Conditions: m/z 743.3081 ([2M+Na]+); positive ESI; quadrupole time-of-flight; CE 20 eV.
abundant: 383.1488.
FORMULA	C21H20N4O2
PRECURSOR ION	C42H40N8NaO4+
RDBE	14
